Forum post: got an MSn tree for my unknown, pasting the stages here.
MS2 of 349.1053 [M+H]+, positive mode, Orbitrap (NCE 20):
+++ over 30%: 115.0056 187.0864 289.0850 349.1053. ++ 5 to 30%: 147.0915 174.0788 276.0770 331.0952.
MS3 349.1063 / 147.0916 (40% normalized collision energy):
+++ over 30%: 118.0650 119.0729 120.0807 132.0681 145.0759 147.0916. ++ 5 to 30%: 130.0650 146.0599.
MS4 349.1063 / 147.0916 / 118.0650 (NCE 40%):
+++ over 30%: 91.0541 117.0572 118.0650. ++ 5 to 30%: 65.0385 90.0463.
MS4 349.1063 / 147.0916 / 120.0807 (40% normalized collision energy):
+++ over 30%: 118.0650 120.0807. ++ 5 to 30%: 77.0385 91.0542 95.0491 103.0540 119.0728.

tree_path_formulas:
C16H18ClN4O3+, minus C7H7ClN2O3 gives C9H11N2+, minus CH3N gives C8H8N+
C16H18ClN4O3+, minus C7H7ClN2O3 gives C9H11N2+, minus CHN gives C8H10N+
Question: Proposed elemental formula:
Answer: C16H17ClN4O3
Question: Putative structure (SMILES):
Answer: COCC(=O)N1CCc2cc(NC(=O)Cn3cc(Cl)cn3)ccc21
